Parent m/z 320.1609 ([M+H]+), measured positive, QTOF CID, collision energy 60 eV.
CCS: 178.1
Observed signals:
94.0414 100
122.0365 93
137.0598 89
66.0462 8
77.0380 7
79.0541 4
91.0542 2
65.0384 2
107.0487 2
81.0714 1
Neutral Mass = 319.1532
Precursor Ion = C16H22N3O4+
Fragments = 137.0598 C8H9O2+; 79.0541 C6H7+; 77.0380 C6H5+; 66.0462 C5H6+
Diagnostic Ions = 91.0542 = benzyl/tropylium, 77.0380 = phenyl
Formula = C16H21N3O4
Rdbe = 8
Groups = amide; phenol; methoxy; benzene ring
Smiles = COc1ccc(CN(C)C(=O)CCCc2nc(C)no2)cc1O
